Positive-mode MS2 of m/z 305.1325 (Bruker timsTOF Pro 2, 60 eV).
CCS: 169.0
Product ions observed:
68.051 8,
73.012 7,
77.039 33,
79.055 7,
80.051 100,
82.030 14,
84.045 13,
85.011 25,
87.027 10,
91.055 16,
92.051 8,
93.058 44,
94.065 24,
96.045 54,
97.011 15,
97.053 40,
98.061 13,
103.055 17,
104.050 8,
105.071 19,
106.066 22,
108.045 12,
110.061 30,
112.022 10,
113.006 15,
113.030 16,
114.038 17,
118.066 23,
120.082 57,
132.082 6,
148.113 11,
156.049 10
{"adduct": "[M+H]+", "formula": "C16H20N2O2S", "smiles": "c1ccccc1N(CC)C(=O)C(C)SCc1cc(C)on1", "name": "N-ethyl-2-{[(5-methyl-1,2-oxazol-3-yl)methyl]sulfanyl}-N-phenylpropanamide"}
